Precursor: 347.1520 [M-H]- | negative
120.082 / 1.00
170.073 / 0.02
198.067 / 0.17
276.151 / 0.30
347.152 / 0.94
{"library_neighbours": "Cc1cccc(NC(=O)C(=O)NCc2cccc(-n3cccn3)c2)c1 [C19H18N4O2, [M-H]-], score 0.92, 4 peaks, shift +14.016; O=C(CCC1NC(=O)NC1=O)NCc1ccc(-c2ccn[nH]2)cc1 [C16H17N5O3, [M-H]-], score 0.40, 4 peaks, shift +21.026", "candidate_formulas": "C9H25FN6O5S (+0.5 ppm), C20H20N4O2 (+1.9 ppm), C13H25FN6S2 (+7.6 ppm), C18H19F3N4 (+8.9 ppm); 63 CHNOPSFCl formulas within 10 ppm", "formula": "C20H20N4O2", "smiles": "CCc1cccc(NC(=O)C(=O)NCc2cccc(-n3cccn3)c2)c1", "instrument": "Bruker timsTOF Pro 2", "collision_energy": "20 eV", "ccs": "191.1"}
